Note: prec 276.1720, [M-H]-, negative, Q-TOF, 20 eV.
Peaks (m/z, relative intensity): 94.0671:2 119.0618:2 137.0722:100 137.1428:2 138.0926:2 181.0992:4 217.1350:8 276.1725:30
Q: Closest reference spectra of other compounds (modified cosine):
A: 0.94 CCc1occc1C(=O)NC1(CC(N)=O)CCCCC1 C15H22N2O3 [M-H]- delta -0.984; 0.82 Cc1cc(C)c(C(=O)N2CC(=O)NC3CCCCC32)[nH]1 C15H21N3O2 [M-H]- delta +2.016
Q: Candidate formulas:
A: C15H23N3O2 (+0.9 ppm), C13H28NO3P (-5.1 ppm), C14H28ClNO2 (-5.7 ppm); 8 CHNOPSFCl formulas within 10 ppm
Q: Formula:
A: C15H23N3O2
Q: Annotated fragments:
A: 217.1350 C13H17N2O-; 181.0992 C9H13N2O2-; 137.0722 C7H9N2O-
Q: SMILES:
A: Cc1cc(C)c(C(=O)NC2(CC(N)=O)CCCCC2)[nH]1
Q: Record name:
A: N-[1-(carbamoylmethyl)cyclohexyl]-3,5-dimethyl-1H-pyrrole-2-carboxamide
